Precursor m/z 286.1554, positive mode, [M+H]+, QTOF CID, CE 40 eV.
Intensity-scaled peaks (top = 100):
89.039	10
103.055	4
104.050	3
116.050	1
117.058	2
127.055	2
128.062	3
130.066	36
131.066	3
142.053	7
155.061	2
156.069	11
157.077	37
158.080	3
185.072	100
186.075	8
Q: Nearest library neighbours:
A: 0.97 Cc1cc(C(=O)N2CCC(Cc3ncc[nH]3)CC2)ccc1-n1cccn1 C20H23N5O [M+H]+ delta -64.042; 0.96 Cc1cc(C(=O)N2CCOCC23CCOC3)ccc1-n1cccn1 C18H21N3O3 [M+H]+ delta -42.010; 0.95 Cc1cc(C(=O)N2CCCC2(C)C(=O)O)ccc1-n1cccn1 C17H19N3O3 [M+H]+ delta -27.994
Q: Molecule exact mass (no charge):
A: 285.1477
Q: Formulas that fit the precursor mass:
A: C16H19N3O2 (+1.4 ppm), C8H24ClN7S (-7.4 ppm), C10H24ClN3O4 (+9.1 ppm), C9H24N3O5P (+9.7 ppm); 22 CHNOPSFCl formulas within 10 ppm
Q: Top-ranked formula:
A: C16H19N3O2
Q: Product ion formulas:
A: 185.072 C11H9N2O+; 157.077 C10H9N2+; 156.069 C10H8N2+; 142.053 C9H6N2+; 89.039 C7H5+
Q: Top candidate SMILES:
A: COCC1(NC(=O)c2ccc(-n3cccn3)c(C)c2)CC1
